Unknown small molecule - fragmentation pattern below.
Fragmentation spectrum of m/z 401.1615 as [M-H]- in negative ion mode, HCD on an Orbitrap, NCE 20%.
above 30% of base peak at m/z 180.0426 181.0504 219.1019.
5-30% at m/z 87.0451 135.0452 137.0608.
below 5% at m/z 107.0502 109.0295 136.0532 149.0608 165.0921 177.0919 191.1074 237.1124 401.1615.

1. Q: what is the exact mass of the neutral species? 402.1679
2. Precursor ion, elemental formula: C22H25O7-
3. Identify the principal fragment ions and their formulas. 219.1019 C13H15O3-; 181.0504 C9H9O4-; 180.0426 C9H8O4-; 137.0608 C8H9O2-; 135.0452 C8H7O2-
4. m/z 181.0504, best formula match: C9H9O4-
5. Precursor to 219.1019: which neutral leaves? C9H10O4
6. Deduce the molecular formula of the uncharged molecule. C22H26O7
7. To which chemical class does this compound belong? Organoheterocyclic compounds > Azaphilones
8. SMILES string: CCCC1=CC2=C(CO1)C(=O)C(C)(OC(=O)c1c(C)cc(OC)cc1O)C(O)C2
